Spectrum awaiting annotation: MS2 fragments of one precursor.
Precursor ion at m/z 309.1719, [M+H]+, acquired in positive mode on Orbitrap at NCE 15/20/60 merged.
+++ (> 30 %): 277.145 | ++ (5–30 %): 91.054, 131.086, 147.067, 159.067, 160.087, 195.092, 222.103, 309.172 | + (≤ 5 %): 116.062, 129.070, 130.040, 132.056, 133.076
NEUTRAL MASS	308.1637
PRECURSOR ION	C18H21N4O+
FRAGMENTS	277.145 C17H17N4+; 159.067 C8H7N4+; 147.067 C7H7N4+; 132.056 C7H6N3+; 131.086 C10H11+; 129.070 C10H9+; 116.062 C9H8+; 91.054 C7H7+
NEUTRAL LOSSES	CH4O (methanol) to 277.145
FORMULA	C18H20N4O
RDBE	11
GROUPS	methoxy; aniline nitrogen; benzene ring; pyridine; pyrimidine
SMILES	CCC(CNc1ncnc2cnccc12)(OC)c1ccccc1
